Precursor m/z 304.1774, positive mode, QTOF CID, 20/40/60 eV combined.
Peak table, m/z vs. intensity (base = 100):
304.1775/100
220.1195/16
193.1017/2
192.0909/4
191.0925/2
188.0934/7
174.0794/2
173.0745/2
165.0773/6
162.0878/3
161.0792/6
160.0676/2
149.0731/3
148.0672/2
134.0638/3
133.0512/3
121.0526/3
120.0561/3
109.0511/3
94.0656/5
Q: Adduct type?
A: [M+H]+
Q: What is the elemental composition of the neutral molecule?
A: C15H21N5O2
Q: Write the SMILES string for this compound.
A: COCc1cc(N(CC2CCOC2)C2CC2)n2ncnc2n1
